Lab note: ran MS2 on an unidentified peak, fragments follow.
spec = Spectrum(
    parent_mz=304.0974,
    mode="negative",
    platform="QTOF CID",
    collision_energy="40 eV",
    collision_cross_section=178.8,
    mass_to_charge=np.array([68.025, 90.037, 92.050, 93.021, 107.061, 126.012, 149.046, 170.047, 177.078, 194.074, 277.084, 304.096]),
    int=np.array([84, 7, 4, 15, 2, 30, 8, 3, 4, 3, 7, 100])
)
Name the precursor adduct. [M-H]-
Which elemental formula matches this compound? C14H16ClN5O
Structure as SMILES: O=C(NC1CCCN(c2ccccc2Cl)C1)c1c[nH]nn1
Best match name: N-[1-(2-chlorophenyl)piperidin-3-yl]-1H-1,2,3-triazole-4-carboxamide
